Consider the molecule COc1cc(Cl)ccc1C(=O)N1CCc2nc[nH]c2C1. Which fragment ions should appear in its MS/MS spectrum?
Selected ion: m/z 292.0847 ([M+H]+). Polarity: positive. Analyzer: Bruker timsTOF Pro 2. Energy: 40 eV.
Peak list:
strong (>30%): 169.005
medium (5-30%): 80.050 107.061 111.000 125.987
weak (<5%): 95.061 153.982
